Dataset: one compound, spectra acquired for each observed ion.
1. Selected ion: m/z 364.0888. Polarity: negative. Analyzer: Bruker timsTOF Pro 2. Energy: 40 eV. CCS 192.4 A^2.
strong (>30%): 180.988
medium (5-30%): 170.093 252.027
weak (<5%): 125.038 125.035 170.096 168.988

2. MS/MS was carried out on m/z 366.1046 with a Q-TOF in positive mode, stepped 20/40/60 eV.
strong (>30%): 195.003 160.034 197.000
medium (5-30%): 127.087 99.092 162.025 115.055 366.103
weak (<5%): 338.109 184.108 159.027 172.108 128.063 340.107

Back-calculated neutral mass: 365.0961 from 364.0888 as [M-H]-; 365.0973 from 366.1046 as [M+H]+.
Formula	C17H20ClN3O2S
Fragments	from the [M-H]- precursor, 252.027 C12H11ClNOS-, 180.988 C9H6ClS-, 170.093 C7H12N3O2-, 125.035 C5H5N2O2-
Smiles	Cc1c(CNC(=O)CN2CCN(C)C(=O)C2)sc2ccc(Cl)cc12
